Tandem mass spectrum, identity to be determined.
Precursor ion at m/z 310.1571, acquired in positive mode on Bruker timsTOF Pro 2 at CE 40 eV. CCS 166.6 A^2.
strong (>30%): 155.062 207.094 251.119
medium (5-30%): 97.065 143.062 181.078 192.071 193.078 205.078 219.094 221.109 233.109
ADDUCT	[M+H]+
FORMULA	C15H20FN3O3
GROUPS	amide; methoxy; aniline nitrogen; pyridine; pyrrolidine; aryl fluoride
SMILES	CNC(=O)C12CCOCC1CN(c1nc(OC)ccc1F)C2
